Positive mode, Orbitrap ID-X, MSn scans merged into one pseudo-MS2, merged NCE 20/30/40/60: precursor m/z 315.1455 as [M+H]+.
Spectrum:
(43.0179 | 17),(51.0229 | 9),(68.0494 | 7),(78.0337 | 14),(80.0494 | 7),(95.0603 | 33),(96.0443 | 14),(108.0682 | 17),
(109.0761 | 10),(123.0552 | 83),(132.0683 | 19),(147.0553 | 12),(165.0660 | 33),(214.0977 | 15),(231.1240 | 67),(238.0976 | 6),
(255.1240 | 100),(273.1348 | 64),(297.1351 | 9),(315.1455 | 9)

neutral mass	314.1379
formula	C16H18N4O3
name	N-{4-[4-(acetylamino)-3-aminophenoxy]-2-aminophenyl}acetamide
smiles	CC(=O)Nc1ccc(Oc2ccc(NC(C)=O)c(N)c2)cc1N
